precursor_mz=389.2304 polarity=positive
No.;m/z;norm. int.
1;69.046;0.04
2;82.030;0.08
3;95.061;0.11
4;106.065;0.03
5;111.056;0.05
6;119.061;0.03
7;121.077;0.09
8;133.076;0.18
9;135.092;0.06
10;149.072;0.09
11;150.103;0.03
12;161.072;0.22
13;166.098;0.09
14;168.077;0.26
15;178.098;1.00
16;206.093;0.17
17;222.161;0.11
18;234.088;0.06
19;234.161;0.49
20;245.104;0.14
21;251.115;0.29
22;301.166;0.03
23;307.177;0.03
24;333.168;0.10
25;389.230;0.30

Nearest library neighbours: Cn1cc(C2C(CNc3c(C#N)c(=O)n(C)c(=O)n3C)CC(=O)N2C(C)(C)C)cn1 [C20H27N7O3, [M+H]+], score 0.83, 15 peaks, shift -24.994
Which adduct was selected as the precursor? [M+H]+
What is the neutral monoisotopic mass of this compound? 388.2223
Formulas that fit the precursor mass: C19H28N6O3 (+2.2 ppm), C18H33ClN4O3 (-2.6 ppm), C12H33N6O6P (+8.3 ppm); 61 CHNOPSFCl formulas within 10 ppm
Neutral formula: C19H28N6O3
Assign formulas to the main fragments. 251.115 C11H15N4O3+; 234.161 C13H20N3O+; 178.098 C9H12N3O+; 168.077 C7H10N3O2+; 161.072 C9H9N2O+
What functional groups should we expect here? lactam; pyrazole; pyrimidine
Elucidated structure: Cn1cc(C2C(CNc3cc(=O)n(C)c(=O)n3C)CC(=O)N2C(C)(C)C)cn1
Instrument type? Bruker timsTOF Pro 2
Collision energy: stepped 20/40/60 eV
Collision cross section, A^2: 192.1
